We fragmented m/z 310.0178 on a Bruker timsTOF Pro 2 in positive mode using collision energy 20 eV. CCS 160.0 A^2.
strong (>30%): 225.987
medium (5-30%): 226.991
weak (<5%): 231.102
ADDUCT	[M+H]+
NEUTRAL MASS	309.0113
PRECURSOR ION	C12H13BrN3O2+
FRAGMENTS	231.102 C12H13N3O2+; 225.987 C9H9BrNO+
NEUTRAL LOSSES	Br (a bromine radical) to 231.102
FORMULA	C12H12BrN3O2
RDBE	8
GROUPS	aniline nitrogen; benzene ring; aryl bromide
NAME	6-bromo-4-[(5-methyl-1,3,4-oxadiazol-2-yl)methyl]-3,4-dihydro-2H-1,4-benzoxazine
SMILES	Cc1nnc(CN2CCOc3ccc(Br)cc32)o1
